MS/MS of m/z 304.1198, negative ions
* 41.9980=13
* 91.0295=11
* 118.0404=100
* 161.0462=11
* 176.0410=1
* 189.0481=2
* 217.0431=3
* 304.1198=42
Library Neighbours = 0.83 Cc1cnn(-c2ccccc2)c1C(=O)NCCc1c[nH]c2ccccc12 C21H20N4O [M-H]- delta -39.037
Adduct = [M-H]-
Candidate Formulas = C17H23NS2 (-0.4 ppm), C8H21ClFN5O4 (+1.5 ppm), C17H15N5O (-1.9 ppm), C14H21F2NO2S (+3.2 ppm); 14 CHNOPSFCl formulas within 5 ppm
Formula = C17H15N5O
Fragments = 161.0462 C7H5N4O-; 118.0404 C6H4N3-; 41.9980 CNO-
Smiles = c1ccc2c(CCNC(=O)c3ccc4nccn4n3)c[nH]c2c1
Instrument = Orbitrap ID-X
Collision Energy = NCE 20/30/60 merged
